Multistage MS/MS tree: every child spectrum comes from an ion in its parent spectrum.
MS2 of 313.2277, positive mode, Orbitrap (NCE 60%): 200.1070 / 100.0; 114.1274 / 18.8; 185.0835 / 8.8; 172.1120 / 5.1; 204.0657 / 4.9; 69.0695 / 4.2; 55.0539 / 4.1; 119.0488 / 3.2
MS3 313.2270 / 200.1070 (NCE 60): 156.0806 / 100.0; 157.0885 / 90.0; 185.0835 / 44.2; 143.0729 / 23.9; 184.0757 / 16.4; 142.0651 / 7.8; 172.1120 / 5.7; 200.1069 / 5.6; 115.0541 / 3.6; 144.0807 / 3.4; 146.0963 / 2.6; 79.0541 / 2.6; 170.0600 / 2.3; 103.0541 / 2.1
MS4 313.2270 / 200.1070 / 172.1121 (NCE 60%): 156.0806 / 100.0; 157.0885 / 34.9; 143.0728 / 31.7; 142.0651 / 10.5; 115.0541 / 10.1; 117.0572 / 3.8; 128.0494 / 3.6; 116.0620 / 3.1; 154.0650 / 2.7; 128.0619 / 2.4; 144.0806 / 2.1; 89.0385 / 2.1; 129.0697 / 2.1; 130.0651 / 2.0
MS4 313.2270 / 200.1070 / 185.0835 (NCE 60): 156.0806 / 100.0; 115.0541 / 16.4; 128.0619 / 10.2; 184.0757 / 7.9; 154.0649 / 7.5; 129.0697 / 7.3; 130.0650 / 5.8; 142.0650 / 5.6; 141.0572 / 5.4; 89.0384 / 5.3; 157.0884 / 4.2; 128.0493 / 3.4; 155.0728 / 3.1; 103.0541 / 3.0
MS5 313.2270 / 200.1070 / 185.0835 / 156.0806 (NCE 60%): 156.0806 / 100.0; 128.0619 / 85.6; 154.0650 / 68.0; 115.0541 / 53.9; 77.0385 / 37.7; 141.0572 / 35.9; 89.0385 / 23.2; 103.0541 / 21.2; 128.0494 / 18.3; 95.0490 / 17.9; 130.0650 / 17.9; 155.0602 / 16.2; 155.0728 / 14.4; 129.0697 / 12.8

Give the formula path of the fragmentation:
C20H29N2O+, minus C7H15N gives C13H14NO+, minus CO gives C12H14N+
C20H29N2O+, minus C7H15N gives C13H14NO+, minus CH3 gives C12H11NO+, minus CHO gives C11H10N+
Adduct: [M+H]+. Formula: C20H28N2O. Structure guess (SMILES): CCc1ccc2[nH]c(C)c(CN3CCCCC3CC)c(=O)c2c1. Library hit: 6-ethyl-3-[(2-ethyl-1-piperidinyl)methyl]-2-methyl-4-quinolinol.
